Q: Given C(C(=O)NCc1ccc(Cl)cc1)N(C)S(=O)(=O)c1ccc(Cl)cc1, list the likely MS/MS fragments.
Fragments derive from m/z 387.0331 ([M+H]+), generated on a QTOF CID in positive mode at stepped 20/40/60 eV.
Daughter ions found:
major, over 30%	125.0161
moderate, 5 to 30%	89.0389 [C7H5+] 111.0003 [C6H4Cl+]
minor, up to 5%	174.9624 [C6H4ClO2S+]
